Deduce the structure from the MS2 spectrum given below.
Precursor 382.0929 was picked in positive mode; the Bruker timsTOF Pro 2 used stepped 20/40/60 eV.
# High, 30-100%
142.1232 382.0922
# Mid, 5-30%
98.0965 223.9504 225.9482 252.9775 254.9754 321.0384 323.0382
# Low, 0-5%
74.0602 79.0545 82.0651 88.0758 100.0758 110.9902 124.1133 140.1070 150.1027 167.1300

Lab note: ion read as [M+H]+, so M = 382.0929 - 1.0073 = 381.0856 Da.
Allowing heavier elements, C17H21BrFN3O fits at +1.1 ppm (RDBE 8).
Can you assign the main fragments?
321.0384 C15H15BrFN2+, loss of C2H7NO
252.9775 C10H7BrFN2+, loss of C7H15NO
223.9504 C9H4BrFN+, loss of C8H18N2O
142.1232 C8H16NO+, loss of C9H6BrFN2
98.0965 C6H12N+, loss of C11H10BrFN2O
88.0758 C4H10NO+, loss of C13H12BrFN2
Everything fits OCCN1CCC(CNc2ccc3cc(Br)c(F)cc3n2)CC1, a C17H21BrFN3O molecule.
